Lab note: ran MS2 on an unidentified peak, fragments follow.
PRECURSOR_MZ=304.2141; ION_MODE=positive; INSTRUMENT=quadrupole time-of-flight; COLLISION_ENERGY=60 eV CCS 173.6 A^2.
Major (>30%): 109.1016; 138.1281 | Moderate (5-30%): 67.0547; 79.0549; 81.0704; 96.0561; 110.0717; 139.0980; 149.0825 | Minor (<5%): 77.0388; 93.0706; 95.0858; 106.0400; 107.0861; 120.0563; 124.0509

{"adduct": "[M+H]+", "neutral_mass": "303.2059", "precursor_ion": "C16H26N5O+", "formula": "C16H25N5O", "smiles": "C12CCCCC1CCNC2C(=O)Nc1cc2n(n1)CCNC2"}
